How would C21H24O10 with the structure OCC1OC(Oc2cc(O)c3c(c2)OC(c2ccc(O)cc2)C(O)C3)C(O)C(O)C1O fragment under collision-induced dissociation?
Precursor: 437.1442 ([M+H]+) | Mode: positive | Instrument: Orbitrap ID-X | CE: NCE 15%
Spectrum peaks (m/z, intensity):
275.0916   100
149.0596   7
139.0388   25
107.0491   4
